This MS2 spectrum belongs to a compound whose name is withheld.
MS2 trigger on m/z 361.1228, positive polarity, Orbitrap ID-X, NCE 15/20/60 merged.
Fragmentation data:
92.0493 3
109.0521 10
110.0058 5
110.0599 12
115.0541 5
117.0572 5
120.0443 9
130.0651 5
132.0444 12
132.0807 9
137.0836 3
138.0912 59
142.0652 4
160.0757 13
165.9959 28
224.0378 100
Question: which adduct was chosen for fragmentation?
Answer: [M+H]+
Question: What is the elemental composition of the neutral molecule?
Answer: C18H20N2O4S
Question: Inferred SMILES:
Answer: C(=O)(Nc1ccccc1OCC)c1ccccc1NS(=O)(=O)C1CC1
